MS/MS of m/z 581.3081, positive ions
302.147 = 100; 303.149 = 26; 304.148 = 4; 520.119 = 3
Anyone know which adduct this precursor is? [2M+Na]+. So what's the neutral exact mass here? 279.1583. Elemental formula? C14H21N3O3. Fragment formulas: 302.147 C14H21N3NaO3+. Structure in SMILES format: CCn1cc(C(=O)NC2CCCCCC2C(=O)O)cn1. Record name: 2-(1-ethyl-1H-pyrazole-4-amido)cycloheptane-1-carboxylic acid. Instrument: Bruker timsTOF Pro 2. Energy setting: 20 eV. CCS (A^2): 241.8.
